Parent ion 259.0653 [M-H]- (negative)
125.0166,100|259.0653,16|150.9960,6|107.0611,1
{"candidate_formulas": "C9H10F2N4O3 (+1.8 ppm), C14H13ClN2O (+3.6 ppm), C8H15ClF2N2O3 (-5.2 ppm), C9H13FN4O2S (-6.7 ppm), C10H19Cl2FO2 (-7.8 ppm); 31 CHNOPSFCl formulas within 10 ppm", "formula": "C14H13ClN2O", "fragments": "150.9960 C8H4ClO-, 125.0166 C7H6Cl-", "smiles": "Cc1ccncc1NC(=O)Cc1ccc(Cl)cc1", "name": "2-(4-chlorophenyl)-N-(4-methylpyridin-3-yl)acetamide", "instrument": "Bruker timsTOF Pro 2", "collision_energy": "20 eV", "ccs": "161.2"}
